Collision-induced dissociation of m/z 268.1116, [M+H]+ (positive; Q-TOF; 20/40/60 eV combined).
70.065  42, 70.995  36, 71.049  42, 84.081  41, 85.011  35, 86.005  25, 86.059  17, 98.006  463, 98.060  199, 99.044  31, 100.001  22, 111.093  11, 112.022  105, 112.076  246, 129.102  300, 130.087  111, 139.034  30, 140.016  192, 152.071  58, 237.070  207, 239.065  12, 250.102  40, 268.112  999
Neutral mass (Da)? 267.1041
Formula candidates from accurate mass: C12H17N3O2S (+0.7 ppm), C7H18ClN7S (+3.9 ppm), C14H18ClNO2 (+6.4 ppm), C8H17N3O7 (-8.7 ppm), C9H19Cl2N5 (+9.6 ppm); 21 CHNOPSFCl formulas within 10 ppm
Give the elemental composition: C12H17N3O2S
Which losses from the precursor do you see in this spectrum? CH5N (methylamine) to 237.070
Informative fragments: 84.081 = tetrahydropyridinium (piperidine type)
Which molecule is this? N-(1-methyl-6-oxopiperidin-3-yl)-3-(1,3-thiazol-5-yl)propanamide
Canonical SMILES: O=C1CCC(NC(=O)CCc2cncs2)CN1C
